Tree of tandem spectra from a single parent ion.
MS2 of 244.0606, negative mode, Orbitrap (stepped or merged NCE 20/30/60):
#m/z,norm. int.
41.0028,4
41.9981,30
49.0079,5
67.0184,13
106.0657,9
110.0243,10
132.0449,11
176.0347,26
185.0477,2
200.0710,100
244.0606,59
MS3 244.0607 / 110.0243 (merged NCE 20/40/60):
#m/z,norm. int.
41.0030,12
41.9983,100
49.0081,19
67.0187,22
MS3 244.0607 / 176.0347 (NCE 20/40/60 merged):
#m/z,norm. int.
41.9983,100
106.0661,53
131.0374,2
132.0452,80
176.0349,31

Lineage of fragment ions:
C13H10NO4-, minus C8H6O2 gives C5H4NO2-
C13H10NO4-, minus C4H4O gives C9H6NO3-
adduct: [M-H]-
formula: C13H11NO4
smiles: Cc1ccc(C(=O)O)cc1NC(=O)c1ccco1
